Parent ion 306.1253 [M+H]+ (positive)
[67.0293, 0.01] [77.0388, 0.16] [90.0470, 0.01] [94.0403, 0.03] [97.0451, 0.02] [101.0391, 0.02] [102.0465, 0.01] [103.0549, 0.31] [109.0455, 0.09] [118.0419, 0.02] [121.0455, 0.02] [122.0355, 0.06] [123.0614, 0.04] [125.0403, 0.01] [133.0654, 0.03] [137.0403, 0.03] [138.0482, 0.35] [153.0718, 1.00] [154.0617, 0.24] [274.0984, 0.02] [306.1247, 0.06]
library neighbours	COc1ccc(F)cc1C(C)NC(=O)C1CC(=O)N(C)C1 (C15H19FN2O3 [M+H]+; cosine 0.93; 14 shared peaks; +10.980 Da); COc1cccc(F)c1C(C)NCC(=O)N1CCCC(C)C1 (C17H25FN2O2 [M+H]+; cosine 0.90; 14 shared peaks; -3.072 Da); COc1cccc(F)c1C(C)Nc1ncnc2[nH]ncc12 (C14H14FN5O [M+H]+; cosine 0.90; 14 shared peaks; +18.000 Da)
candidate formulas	C15H16FN3O3 (+1.5 ppm), C12H21Cl2N5 (+2.0 ppm), C10H22F2NO5P (-7.7 ppm), C13H16ClN7 (+8.0 ppm); 41 CHNOPSFCl formulas within 10 ppm
formula	C15H16FN3O3
diagnostic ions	109.0455 = fluorobenzyl; 77.0388 = phenyl
groups	ester; methoxy; benzene ring; aryl fluoride
smiles	COC(=O)c1ccc(NC(C)c2cc(F)ccc2OC)nn1
instrument	Bruker timsTOF Pro 2
collision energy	20/40/60 eV combined
ccs	170.0
